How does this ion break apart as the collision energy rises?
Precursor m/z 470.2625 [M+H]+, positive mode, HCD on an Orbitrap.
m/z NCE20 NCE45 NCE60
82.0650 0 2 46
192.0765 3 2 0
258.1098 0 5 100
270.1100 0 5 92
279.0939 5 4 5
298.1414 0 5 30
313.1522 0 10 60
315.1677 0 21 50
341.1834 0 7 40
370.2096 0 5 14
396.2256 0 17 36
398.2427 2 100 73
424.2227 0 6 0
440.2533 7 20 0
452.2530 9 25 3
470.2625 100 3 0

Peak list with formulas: 452.2530 C22H30N9O2+, 440.2533 C21H30N9O2+, 398.2427 C19H28N9O+, 396.2256 C19H26N9O+, 370.2096 C17H24N9O+, 341.1834 C16H21N8O+, 315.1677 C14H19N8O+, 313.1522 C14H17N8O+. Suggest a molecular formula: C22H31N9O3. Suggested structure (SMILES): C(O)CC(=O)N1CCC(c2nc(-c3cnc(N)c(-c4nnc(C(C)(C)C)o4)n3)n(CC)n2)CC1.
